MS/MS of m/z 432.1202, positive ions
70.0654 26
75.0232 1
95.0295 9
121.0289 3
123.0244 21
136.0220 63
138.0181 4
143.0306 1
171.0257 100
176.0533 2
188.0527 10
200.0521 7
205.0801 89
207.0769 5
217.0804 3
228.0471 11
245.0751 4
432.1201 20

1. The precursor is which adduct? [M+H]+
2. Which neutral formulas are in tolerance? C14H19F2N9OS2 (+1.7 ppm), C21H19F2N3O3S (+3.3 ppm), C29H13N5 (-9.7 ppm); 236 CHNOPSFCl formulas within 10 ppm
3. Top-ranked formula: C21H19F2N3O3S
4. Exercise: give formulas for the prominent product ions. 228.0471 C10H8F2NO3+; 171.0257 C8H5F2O2+; 136.0220 C7H6NS+; 123.0244 C7H4FO+; 70.0654 C4H8N+
5. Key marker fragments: 70.0654 = pyrrolinium (proline/pyrrolidine immonium)
6. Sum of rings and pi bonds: 13
7. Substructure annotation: amide, benzene ring, pyrrolidine, thiazole
8. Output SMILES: O=C(NCC(=O)N1CCCC1c1nc2ccccc2s1)c1ccccc1OC(F)F
9. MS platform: Bruker timsTOF Pro 2
10. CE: stepped 20/40/60 eV
11. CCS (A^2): 190.4
